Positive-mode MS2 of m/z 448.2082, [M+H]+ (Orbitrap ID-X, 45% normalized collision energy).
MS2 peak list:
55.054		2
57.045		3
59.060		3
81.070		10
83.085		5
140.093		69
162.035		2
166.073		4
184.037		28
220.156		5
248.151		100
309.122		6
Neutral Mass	447.1994
Precursor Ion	C21H25F3N7O+
Fragments	309.122 C16H16F3N2O+; 248.151 C12H18N5O+; 220.156 C11H18N5+; 184.037 C9H5F3N+; 140.093 C5H10N5+; 83.085 C6H11+; 81.070 C6H9+
Formula	C21H24F3N7O
Rdbe	12
Groups	amide, nitrile, benzene ring, trifluoromethyl
Smiles	CNc1nc(C)nc(NC2CCCC(C(=O)NCc3ccc(C#N)cc3C(F)(F)F)C2)n1
